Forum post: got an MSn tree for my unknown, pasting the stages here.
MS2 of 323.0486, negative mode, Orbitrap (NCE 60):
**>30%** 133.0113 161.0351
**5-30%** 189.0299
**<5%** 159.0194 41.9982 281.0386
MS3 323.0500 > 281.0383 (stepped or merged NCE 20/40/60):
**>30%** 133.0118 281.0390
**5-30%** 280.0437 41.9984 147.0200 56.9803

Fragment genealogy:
C17H11N2O3S- -(C2H2O)-> C15H9N2O2S-
State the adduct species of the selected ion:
[M-H]-
Identify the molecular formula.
C17H12N2O3S
Annotated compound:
N-(3-oxo-3,4-dihydro-2H-1,4-benzoxazin-6-yl)-1-benzothiophene-2-carboxamide
Structure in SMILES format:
O=C1COc2ccc(NC(=O)c3cc4ccccc4s3)cc2N1
